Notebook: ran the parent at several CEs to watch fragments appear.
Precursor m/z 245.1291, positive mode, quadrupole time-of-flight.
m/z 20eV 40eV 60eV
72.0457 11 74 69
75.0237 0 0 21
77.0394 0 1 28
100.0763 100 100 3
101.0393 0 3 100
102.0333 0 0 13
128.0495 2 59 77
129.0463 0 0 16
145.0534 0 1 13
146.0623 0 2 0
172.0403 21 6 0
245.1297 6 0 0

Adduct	[M+H]+
Fragments	172.0403 C10H6NO2+, 145.0534 C9H7NO+, 128.0495 C9H6N+, 100.0763 C5H10NO+, 77.0394 C6H5+, 72.0457 C3H6NO+
Formula	C14H16N2O2
Smiles	O=C(Oc1cccc2cccnc12)N(CC)CC
